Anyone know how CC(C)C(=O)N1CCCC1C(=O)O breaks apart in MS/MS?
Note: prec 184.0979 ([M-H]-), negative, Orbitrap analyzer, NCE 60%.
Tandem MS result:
tall, 30-100% at m/z 114.0555.
medium, 5-30% at m/z 40.0188 / 71.0497.
